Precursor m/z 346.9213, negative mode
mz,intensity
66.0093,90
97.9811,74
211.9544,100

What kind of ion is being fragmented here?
[M+Cl]-
Formula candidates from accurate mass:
C9H2FN4O4PS (+0.2 ppm), C8H4ClF3N4S2 (+0.3 ppm), C12H6Cl2N2O2S (-2.6 ppm); 26 CHNOPSFCl formulas within 5 ppm
Which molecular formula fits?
C8H4ClF3N4S2
Which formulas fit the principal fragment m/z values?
211.9544 C6H2ClF3NS-; 97.9811 C2N3S-
Assigned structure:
Clc1cc(C(F)(F)F)cnc1Sc1nnc(N)s1
Which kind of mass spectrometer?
Orbitrap ID-X
Energy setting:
NCE 15/20/60 merged
